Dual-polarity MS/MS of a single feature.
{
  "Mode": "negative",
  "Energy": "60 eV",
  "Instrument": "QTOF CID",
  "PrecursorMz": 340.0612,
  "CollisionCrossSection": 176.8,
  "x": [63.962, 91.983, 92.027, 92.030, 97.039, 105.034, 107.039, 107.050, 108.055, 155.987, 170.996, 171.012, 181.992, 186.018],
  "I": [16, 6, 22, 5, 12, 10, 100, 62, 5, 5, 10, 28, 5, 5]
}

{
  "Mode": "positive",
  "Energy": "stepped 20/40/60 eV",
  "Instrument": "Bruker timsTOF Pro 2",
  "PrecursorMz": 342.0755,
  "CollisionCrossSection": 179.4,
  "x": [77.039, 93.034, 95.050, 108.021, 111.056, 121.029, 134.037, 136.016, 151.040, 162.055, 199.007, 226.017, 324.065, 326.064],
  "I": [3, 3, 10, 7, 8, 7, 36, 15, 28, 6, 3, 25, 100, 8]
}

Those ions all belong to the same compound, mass 341.0685 from 340.0612 as [M-H]-, 341.0682 from 342.0755 as [M+H]+.
- Anyone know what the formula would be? C13H15N3O6S
- What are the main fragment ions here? from the [M-H]- precursor, 171.012 C7H7O3S-; 107.050 C7H7O-; 97.039 C4H5N2O-; 92.027 C4H2N3-; 63.962 O2S-
- Any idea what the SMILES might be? c1(CCNS(=O)(=O)c2ccc(C(=O)O)c(OC)c2)nc(C)no1
- Name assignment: 2-methoxy-4-{[2-(3-methyl-1,2,4-oxadiazol-5-yl)ethyl]sulfamoyl}benzoic acid
